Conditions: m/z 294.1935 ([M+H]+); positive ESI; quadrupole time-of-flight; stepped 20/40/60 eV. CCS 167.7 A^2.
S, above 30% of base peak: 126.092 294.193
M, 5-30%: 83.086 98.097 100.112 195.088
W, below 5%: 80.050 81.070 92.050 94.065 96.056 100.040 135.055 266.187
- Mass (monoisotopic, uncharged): 293.1852
- Report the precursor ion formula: C14H24N5O2+
- Note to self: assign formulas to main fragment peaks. 195.088 C8H11N4O2+; 126.092 C7H12NO+; 100.112 C6H14N+; 98.097 C6H12N+; 96.056 C4H6N3+; 92.050 C6H6N+; 83.086 C6H11+
- The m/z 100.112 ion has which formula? C6H14N+
- Which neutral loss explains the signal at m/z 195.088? C6H13N
- Which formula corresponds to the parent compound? C14H23N5O2
- How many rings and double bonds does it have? 6
- List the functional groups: methoxy, urea, piperidine, pyrrolidine
- Enter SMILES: COC1CN(C(=O)N2CCCCC2C)CC1c1c[nH]nn1
